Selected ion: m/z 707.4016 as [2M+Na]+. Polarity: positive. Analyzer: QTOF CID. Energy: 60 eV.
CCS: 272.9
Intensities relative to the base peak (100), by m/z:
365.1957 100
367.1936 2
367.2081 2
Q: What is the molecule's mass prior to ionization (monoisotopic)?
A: 342.2056
Q: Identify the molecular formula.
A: C19H26N4O2
Q: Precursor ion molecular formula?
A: C38H52N8NaO4+
